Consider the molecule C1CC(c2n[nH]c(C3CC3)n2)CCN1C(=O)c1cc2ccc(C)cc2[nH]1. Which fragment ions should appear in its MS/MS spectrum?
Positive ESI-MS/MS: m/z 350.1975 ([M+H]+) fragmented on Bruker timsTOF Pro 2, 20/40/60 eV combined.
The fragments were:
big peaks: [158.061,193.146,219.125]
mid-size peaks: [103.055,130.066,176.119,191.130,350.198]
